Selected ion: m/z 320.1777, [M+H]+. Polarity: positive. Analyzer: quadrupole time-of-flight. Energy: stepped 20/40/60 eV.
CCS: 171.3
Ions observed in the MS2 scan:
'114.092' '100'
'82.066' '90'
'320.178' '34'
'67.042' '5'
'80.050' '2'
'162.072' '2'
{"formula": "C17H22FN3O2", "groups": "amide, methoxy, tertiary amine, benzene ring, indole, pyrrolidine, aryl fluoride", "smiles": "O(C)C1CC(C(=O)NCCc2c[nH]c3ccc(F)cc23)N(C)C1", "name": "(2S,4S)-N-[2-(5-fluoro-1H-indol-3-yl)ethyl]-4-methoxy-1-methylpyrrolidine-2-carboxamide"}
